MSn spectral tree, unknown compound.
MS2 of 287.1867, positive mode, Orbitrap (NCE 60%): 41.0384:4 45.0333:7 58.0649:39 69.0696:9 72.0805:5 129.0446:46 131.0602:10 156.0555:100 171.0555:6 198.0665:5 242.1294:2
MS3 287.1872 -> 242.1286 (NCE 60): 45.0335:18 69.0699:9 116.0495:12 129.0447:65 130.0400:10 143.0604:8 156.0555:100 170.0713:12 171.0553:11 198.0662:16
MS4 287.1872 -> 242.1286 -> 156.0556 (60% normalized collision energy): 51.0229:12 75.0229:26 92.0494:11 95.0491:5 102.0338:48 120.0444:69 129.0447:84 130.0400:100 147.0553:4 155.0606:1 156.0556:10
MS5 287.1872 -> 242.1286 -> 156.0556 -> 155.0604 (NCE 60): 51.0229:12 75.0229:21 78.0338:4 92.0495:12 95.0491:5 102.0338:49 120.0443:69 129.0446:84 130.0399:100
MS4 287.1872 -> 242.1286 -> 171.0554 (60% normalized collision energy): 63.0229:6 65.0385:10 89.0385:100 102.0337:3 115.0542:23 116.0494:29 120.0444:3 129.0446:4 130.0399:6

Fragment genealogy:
C16H23N4O+ -(C2H7N)-> C14H16N3O+ -(C5H10O)-> C9H6N3+
C16H23N4O+ -(C2H7N)-> C14H16N3O+ -(C4H9N)-> C10H7N2O+
In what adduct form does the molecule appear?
[M+H]+
Anyone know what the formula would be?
C16H22N4O
Proposed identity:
N-[1-(dimethylamino)-3-methylbutan-2-yl]phthalazine-1-carboxamide
2D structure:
CC(C)C(CN(C)C)NC(=O)c1nncc2ccccc12
